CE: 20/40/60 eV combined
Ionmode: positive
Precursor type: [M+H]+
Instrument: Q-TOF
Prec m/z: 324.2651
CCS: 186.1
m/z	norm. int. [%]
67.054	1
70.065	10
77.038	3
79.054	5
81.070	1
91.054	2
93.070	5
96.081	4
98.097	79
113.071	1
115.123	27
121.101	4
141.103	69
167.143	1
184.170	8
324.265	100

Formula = C18H33N3O2
Smiles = CCOC1CC(NC(=O)NC2CCN(C)CC2)C12CCCCC2
Name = 3-{3-ethoxyspiro[3.5]nonan-1-yl}-1-(1-methylpiperidin-4-yl)urea
